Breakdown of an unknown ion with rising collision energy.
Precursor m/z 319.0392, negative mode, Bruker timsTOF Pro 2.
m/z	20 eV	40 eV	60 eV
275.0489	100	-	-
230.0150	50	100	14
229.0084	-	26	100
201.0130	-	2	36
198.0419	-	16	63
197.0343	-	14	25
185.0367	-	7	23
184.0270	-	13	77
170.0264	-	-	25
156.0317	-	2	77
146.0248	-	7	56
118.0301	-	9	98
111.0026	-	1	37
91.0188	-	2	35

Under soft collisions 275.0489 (C13H11N2O3S-) leads; under hard collisions 229.0084 (C11H5N2O2S-) leads.
1. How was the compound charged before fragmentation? [M-H]-
2. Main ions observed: 275.0489 C13H11N2O3S-, 229.0084 C11H5N2O2S-, 201.0130 C10H5N2OS-, 146.0248 C8H4NO2-, 118.0301 C7H4NO-, 111.0026 C4H3N2S-, 91.0188 C6H3O-
3. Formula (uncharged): C14H12N2O5S
4. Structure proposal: O=C(O)c1csc(CNC(=O)c2cccc3c2OCCO3)n1
